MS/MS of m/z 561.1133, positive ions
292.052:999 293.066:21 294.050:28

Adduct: [2M+Na]+
Neutral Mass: 269.0623
Formula: C14H11N3OS
Fragments: 292.052 C14H11N3NaOS+
Instrument: Bruker timsTOF Pro 2
Collision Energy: 20 eV
Ccs: 223.7
